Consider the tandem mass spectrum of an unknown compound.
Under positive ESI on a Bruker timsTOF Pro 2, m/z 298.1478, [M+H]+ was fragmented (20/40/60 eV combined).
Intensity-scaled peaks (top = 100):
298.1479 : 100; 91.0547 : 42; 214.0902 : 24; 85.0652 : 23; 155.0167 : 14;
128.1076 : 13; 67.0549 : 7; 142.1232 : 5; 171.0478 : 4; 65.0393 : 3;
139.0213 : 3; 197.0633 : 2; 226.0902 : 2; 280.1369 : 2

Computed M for [M+H]+: 298.1478 - 1.0073 = 297.1405
Accurate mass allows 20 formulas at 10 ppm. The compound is C15H23NO3S (+2.2 ppm, 5 rings plus double bonds).
Major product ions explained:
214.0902 C10H16NO2S+, loss of C5H8O
155.0167 C7H7O2S+, loss of C8H17NO
128.1076 C7H14NO+, loss of C8H10O2S
91.0547 C7H7+, loss of C8H17NO3S
85.0652 C5H9O+, loss of C10H15NO2S
Fragments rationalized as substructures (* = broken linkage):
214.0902 *NC(C)CS(=O)(=O)c1ccc(C)cc1
155.0167 *S(=O)(=O)c1ccc(C)cc1
128.1076 *C(C)NC1CCCOC1
91.0547 *c1ccc(C)cc1
Formula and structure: C15H23NO3S; c1(S(=O)(=O)CC(C)NC2CCCOC2)ccc(C)cc1
